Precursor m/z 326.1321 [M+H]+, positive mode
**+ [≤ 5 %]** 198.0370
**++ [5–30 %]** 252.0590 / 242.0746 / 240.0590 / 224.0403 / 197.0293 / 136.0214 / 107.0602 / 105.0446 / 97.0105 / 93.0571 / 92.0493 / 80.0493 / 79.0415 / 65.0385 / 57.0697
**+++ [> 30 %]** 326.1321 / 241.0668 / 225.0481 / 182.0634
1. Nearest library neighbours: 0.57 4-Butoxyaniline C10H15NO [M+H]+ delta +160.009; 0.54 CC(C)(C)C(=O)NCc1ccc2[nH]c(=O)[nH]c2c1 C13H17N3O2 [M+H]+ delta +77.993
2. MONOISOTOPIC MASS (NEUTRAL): 325.1249
3. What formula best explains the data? C18H19N3OS
4. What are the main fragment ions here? 252.0590 C14H10N3S+, 225.0481 C13H9N2S+, 224.0403 C13H8N2S+, 93.0571 C6H7N+, 57.0697 C4H9+
5. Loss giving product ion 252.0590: C4H10O
6. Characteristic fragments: 57.0697 = butyl cation
7. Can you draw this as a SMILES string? c1cccc2nc(N(Cc3ccccn3)C(=O)C(C)(C)C)sc12
8. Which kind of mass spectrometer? Orbitrap ID-X, MSn scans merged into one pseudo-MS2
9. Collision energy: merged NCE 20/30/40/45/60
